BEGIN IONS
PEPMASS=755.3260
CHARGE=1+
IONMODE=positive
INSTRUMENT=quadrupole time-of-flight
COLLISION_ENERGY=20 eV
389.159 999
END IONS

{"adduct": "[2M+Na]+", "fragments": "389.159 C20H22N4NaO3+", "formula": "C20H22N4O3", "smiles": "Cc1ccc2cc(C(=O)N3CC(O)CC3c3nnc(CC)o3)c(C)nc2c1"}
